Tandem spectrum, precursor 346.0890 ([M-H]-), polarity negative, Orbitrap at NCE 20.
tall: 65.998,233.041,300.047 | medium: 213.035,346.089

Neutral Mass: 347.0969
Precursor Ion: C18H14F2NO4-
Neutral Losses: C2H6O (ethanol) to 300.047
Formula: C18H15F2NO4
Rdbe: 11
Class: Phenylpropanoids and polyketides > Neoflavonoids
Groups: ester, phenol, benzene ring, aryl fluoride
Smiles: CCOC(=O)C1=C(N)Oc2cc(O)ccc2C1c1ccc(F)cc1F
